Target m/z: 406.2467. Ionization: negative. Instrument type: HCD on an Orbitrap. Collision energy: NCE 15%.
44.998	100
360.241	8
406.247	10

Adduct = [M+HCOO]-
Formula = C19H31N5O2
Smiles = O=C(NC1CCOC2(CCCCC2)C1)N1CCCC(Cn2ccnn2)C1
